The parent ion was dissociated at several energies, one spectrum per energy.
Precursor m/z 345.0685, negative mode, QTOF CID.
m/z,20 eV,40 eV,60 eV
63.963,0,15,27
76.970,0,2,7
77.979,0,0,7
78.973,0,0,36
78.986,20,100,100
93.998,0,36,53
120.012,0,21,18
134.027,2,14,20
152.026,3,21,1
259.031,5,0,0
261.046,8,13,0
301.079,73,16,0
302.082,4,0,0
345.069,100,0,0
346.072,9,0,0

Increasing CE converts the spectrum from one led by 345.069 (C14H18ClN2O4S-) to one led by 78.986 (CH3O2S-).
What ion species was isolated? [M-H]-
Fragment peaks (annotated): 301.079 C13H18ClN2O2S-; 261.046 C10H14ClN2O2S-; 152.026 C8H7ClN-; 134.027 C4H8NO2S-; 120.012 C3H6NO2S-; 93.998 CH4NO2S-; 78.986 CH3O2S-; 78.973 HNO2S-
Elemental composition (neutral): C14H19ClN2O4S
Q: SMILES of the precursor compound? S(C)(=O)(=O)N1CCN(Cc2c(Cl)cccc2C(=O)O)CC1C
